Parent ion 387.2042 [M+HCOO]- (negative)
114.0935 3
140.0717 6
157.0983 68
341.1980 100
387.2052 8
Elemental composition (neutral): C19H26N4O2
Formula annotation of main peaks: 341.1980 C19H25N4O2-; 157.0983 C7H13N2O2-; 140.0717 C7H10NO2-
Hydrogen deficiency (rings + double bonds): 9
Substructure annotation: alcohol, urea, benzene ring, imidazole
SMILES: c1ccc(C(Cc2nccn2C)NC(=O)NC2(CO)CCCC2)cc1
Instrument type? Bruker timsTOF Pro 2
Collision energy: stepped 20/40/60 eV
Collision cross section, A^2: 193.7
